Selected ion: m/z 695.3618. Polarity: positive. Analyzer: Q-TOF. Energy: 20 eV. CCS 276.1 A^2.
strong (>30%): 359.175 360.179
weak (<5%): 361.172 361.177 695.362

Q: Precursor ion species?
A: [2M+Na]+
Q: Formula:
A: C18H25FN2O3
Q: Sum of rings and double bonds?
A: 7
